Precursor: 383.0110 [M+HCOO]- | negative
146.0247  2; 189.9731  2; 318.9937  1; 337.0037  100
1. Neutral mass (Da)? 338.0128
2. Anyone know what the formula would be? C14H11ClN2O4S
3. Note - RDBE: 10
4. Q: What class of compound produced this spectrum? Organoheterocyclic compounds > Isoindoles and derivatives > Isoindolines
5. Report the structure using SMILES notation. NS(=O)(=O)c1cc(C2(O)NC(=O)c3ccccc32)ccc1Cl
6. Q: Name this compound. chlorthalidone
7. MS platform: Orbitrap ID-X
8. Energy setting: NCE 15
